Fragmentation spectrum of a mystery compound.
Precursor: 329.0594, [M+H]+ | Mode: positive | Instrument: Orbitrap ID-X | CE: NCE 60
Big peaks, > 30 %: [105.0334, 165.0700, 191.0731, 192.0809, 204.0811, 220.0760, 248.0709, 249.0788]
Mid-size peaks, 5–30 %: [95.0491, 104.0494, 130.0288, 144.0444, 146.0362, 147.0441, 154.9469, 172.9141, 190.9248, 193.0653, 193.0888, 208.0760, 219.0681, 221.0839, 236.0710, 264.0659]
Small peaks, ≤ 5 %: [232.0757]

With [M+H]+ as the ion type, we get M = 329.0594 - 1.0073 = 328.0521.
Tolerance 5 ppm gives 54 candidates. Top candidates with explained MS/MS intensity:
C8H14ClFN6O3S +0.2 ppm, 88%
C16H12N2O4S +1.1 ppm, 96%
C15H10FN4O2P -1.3 ppm, 92%
The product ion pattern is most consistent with C16H12N2O4S (mass error +1.1 ppm, RDBE 12).
Fragment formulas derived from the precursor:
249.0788 C16H11NO2+, loss of H2NO2S
248.0709 C16H10NO2+, loss of H3NO2S
220.0760 C15H10NO+, loss of CH3NO3S
204.0811 C15H10N+, loss of CH3NO4S
192.0809 C14H10N+, loss of C2H3NO4S
191.0731 C14H9N+, loss of C2H4NO4S
105.0334 C7H5O+, loss of C9H8N2O3S; benzoyl
Output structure c1(S(N)(=O)=O)ccc(NC2=CC(=O)c3ccccc3C2=O)cc1, formula C16H12N2O4S.
